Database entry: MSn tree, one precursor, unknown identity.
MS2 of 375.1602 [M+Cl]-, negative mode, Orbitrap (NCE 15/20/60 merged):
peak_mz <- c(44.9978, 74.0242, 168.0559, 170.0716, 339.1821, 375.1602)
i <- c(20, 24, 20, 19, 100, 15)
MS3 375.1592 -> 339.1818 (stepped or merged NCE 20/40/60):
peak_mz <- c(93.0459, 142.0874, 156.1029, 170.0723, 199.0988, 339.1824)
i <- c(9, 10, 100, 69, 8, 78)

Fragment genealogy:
C19H24ClN4O2- -(ClH)-> C19H23N4O2-
formula	C19H24N4O2
smiles	[nH]1cnc2c1CCN(C(=O)COC1CCCCC1)C2c1cccnc1
